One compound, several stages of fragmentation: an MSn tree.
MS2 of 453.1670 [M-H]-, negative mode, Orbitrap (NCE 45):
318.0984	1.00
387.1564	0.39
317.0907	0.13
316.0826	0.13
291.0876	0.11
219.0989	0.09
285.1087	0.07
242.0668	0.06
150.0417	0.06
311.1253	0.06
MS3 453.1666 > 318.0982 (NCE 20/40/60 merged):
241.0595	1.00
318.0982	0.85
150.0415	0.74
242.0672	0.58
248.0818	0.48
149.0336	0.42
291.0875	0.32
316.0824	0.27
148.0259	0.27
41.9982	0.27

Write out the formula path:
C25H21N6O3- -(C8H9NO)-> C17H12N5O2-
FORMULA: C25H22N6O3
SMILES: CC#CC(=O)N1CCC(n2c(=O)n(-c3ccc(Oc4ccccc4)cc3)c3c(N)ncnc32)C1
NAME: Tirabrutinib
